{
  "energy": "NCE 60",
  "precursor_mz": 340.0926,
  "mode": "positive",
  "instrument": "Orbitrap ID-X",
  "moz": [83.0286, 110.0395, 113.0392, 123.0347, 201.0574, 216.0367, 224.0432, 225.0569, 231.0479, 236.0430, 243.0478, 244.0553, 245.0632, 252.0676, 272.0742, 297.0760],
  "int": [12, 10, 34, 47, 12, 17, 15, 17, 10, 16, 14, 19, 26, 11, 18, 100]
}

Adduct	[M+H]+
Formula	C13H9F4N7
Smiles	c1(-n2nnnc2-c2cnc(NC)nc2C(F)(F)F)ccc(F)cc1
